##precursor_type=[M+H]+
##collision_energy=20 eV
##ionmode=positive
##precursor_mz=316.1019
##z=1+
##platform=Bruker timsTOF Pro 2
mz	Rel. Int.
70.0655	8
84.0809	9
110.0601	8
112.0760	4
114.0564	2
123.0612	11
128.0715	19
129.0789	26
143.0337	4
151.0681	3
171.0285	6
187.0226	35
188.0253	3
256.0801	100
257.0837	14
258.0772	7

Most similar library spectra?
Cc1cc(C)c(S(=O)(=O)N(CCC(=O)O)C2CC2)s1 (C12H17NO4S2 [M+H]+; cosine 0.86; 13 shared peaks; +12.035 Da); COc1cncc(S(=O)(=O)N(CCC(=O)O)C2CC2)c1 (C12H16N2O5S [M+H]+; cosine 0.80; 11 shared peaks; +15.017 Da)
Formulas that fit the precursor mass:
C8H18ClN5O6 (+0.2 ppm), C14H18FNO4S (+1.8 ppm), C10H17F3N3O3P (-4.3 ppm); 47 CHNOPSFCl formulas within 10 ppm
Anyone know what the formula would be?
C14H18FNO4S
Which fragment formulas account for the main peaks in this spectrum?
256.0801 C12H15FNO2S+; 187.0226 C8H8FO2S+; 129.0789 C6H11NO2+
Report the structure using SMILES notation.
c1c(F)cc(C)c(S(=O)(=O)N(CCC(=O)O)C2CC2)c1C
